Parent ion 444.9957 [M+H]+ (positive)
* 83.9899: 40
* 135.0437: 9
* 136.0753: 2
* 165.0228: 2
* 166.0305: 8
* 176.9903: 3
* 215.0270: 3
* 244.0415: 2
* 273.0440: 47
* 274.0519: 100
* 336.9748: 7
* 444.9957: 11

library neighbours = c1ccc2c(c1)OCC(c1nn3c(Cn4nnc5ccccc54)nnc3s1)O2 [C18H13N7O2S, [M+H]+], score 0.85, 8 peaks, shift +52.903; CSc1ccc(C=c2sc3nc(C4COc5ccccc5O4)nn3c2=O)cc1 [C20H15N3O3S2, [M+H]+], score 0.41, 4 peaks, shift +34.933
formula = C18H13BrN4O3S
smiles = Brc1ccc(OCc2nnc3sc(C4COc5ccccc5O4)nn23)cc1
instrument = Orbitrap ID-X
collision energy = NCE 30
